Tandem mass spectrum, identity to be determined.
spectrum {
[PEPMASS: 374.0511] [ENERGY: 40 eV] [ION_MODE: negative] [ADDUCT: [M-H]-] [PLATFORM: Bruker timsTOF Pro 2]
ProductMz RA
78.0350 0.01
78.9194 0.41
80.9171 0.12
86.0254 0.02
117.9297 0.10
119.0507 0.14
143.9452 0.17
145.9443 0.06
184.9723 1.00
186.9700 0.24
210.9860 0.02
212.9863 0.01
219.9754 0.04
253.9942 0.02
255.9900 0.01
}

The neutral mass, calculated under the [M-H]- assumption, is 374.0511 + 1.0073 = 375.0584 Da.
Elemental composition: C17H18BrN3O2, +0.4 ppm, RDBE 10.
Main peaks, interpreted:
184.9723 C6H6BrN2-, loss of C11H11NO2
119.0507 C8H7O-, loss of C9H10BrN3O
78.9194 Br-, loss of C17H17N3O2; bromide
Structural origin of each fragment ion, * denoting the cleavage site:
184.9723 *c1[nH]nc(C2CC2)c1Br
Pretty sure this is n1[nH]c(C(=O)N2CCOC(c3ccccc3)C2)c(Br)c1C1CC1 - formula checks out as C17H18BrN3O2.
